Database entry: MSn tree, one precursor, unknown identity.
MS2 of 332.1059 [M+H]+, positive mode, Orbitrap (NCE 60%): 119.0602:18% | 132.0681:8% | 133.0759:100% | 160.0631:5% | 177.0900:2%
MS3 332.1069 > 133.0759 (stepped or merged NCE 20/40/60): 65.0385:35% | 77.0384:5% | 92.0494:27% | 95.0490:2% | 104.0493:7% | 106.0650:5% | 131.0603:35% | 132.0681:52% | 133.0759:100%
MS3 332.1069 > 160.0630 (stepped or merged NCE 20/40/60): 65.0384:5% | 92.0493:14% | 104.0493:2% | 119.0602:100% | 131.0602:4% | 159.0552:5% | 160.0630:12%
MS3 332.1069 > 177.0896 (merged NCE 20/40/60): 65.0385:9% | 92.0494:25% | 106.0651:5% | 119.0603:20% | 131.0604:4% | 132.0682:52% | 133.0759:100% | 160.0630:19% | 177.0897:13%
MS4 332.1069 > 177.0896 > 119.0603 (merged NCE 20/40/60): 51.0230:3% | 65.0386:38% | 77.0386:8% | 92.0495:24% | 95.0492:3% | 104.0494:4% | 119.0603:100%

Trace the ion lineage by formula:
C16H18N3O3S+ -(C8H9NO3S)-> C8H9N2+
C16H18N3O3S+ -(C7H10NO2S)-> C9H8N2O+
C16H18N3O3S+ -(C7H7O2S)-> C9H11N3O+ -(C2H4NO)-> C7H7N2+
Q: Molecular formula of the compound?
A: C16H17N3O3S
Q: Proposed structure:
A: Cc1ccc(S(=O)(=O)N2c3ccccc3NCC2C(N)=O)cc1
Q: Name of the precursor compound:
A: 1-[(4-methylphenyl)sulfonyl]-1,2,3,4-tetrahydro-2-quinoxalinecarboxamide
